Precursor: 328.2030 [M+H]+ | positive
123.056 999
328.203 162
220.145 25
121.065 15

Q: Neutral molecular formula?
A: C19H25N3O2
Q: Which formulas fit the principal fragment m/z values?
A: 123.056 C6H7N2O+
Q: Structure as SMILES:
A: COc1ccc(C2CCCCCN2C(=O)c2cnn(C)c2C)cc1
Q: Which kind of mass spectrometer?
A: Bruker timsTOF Pro 2
Q: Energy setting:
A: 20 eV
Q: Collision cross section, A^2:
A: 177.3
